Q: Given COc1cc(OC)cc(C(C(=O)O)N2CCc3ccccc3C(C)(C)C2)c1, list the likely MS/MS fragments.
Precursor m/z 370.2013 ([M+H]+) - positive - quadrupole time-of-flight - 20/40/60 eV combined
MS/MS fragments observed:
m/z	intensité	attribution
370.202	1.000	C22H28NO4+
326.212	0.313	C21H28NO2+
324.197	0.045	C21H26NO2+
294.186	0.070	C20H24NO+
195.066	0.439	C10H11O4+
176.144	0.189	C12H18N+
174.128	0.104	C12H16N+
167.071	0.065	C9H11O3+
166.087	0.038	C9H12NO2+
163.039	0.165	C9H7O3+
151.076	0.065	C9H11O2+
139.076	0.472	C8H11O2+
135.045	0.047	C8H7O2+
124.052	0.177	C7H8O2+
117.070	0.125	C9H9+
108.057	0.053	C7H8O+
107.050	0.047	C7H7O+
105.070	0.089	C8H9+
96.057	0.036	C6H8O+
77.039	0.058	C6H5+
